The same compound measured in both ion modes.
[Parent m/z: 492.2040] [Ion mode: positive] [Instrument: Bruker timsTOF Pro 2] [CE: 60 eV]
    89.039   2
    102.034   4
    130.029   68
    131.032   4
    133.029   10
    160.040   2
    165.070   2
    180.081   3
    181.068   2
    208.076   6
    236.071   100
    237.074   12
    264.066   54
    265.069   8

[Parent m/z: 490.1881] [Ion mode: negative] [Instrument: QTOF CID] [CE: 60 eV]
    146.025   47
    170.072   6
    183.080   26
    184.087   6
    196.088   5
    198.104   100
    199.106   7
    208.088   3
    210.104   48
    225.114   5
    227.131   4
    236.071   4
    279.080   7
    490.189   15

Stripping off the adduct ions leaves 491.1967 from 492.2040 as [M+H]+, 491.1954 from 490.1881 as [M-H]-.
Give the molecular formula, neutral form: C29H25N5O3. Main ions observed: from the [M+H]+ precursor, 264.066 C16H10NO3+, 236.071 C15H10NO2+, 208.076 C14H10NO+, 133.029 C8H5O2+, 130.029 C8H4NO+. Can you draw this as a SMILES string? O=C(c1cccc(CN2C(=O)c3ccccc3C2=O)c1)N1CCC(c2nc(-c3ccccc3)n[nH]2)CC1.
